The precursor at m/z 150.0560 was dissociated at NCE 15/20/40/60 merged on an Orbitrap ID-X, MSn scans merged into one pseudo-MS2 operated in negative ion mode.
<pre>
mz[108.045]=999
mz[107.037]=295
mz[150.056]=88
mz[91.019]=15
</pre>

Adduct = [M-H]-
Candidate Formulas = C8H9NO2 (-0.3 ppm)
Formula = C8H9NO2
Precursor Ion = C8H8NO2-
Rdbe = 5
Np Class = Alkaloids / Anthranilic acid alkaloids
Name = 2-Acetamidophenol
Smiles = CC(=O)Nc1ccccc1O
Reported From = Streptomyces xanthophaeus, Huperzia serrata
